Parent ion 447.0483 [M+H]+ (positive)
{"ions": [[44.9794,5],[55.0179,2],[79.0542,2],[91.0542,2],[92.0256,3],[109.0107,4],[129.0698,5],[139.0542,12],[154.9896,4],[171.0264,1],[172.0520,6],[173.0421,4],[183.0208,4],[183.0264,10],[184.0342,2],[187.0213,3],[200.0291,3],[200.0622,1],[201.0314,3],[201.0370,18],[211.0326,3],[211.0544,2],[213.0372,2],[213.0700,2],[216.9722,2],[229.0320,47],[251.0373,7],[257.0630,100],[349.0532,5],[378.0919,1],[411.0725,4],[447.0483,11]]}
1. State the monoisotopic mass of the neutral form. 446.0413
2. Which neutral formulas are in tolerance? C18H15ClF3N2O4P (0.0 ppm), C22H19ClO4S2 (-0.7 ppm), C14H11N10O4PS (-2.9 ppm); 199 CHNOPSFCl formulas within 5 ppm
3. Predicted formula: C22H19ClO4S2
4. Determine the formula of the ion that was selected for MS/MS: C22H20ClO4S2+
5. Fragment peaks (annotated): 411.0725 C22H19O4S2+; 257.0630 C15H13O2S+; 229.0320 C13H9O2S+; 201.0370 C12H9OS+; 200.0291 C12H8OS+; 183.0264 C12H7S+; 173.0421 C11H9S+; 109.0107 C6H5S+
6. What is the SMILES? CS(=O)(=O)c1ccc(C(=O)C2=C(Sc3ccccc3)C3CCC(C3)C2=O)c(Cl)c1
7. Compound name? Benzobicyclon
8. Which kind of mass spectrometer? Orbitrap ID-X, MSn scans merged into one pseudo-MS2
9. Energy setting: NCE 20/30/40/60 merged
